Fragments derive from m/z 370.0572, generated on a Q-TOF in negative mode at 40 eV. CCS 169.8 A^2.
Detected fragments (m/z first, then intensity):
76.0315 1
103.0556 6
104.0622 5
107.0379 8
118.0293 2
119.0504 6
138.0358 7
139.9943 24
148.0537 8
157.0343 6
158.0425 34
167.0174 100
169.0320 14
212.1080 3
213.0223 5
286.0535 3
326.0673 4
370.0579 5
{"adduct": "[M-H]-", "formula": "C16H15F2NO5S", "smiles": "O=C(O)CCc1ccc(S(=O)(=O)Nc2ccc(OC(F)F)cc2)cc1"}
